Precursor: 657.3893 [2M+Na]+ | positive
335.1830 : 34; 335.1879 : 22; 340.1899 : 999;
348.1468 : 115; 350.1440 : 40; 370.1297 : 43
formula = C19H27NO3
instrument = Bruker timsTOF Pro 2
collision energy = 20 eV
ccs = 251.2
